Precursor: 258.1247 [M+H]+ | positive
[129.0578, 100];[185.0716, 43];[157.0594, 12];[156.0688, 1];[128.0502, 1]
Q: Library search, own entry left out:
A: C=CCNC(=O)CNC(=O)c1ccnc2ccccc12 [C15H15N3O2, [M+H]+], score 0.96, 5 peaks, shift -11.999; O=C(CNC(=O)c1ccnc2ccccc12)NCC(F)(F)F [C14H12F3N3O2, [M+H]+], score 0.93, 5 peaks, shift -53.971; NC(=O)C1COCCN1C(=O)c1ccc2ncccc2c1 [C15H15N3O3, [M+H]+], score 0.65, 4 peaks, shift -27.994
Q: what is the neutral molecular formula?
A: C14H15N3O2
Q: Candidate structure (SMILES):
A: CCNC(=O)CNC(=O)c1ccnc2ccccc12
Q: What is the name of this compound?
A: N-ethyl-2-[(quinolin-4-yl)formamido]acetamide
Q: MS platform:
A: Bruker timsTOF Pro 2
Q: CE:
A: 40 eV
Q: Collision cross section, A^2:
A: 164.0
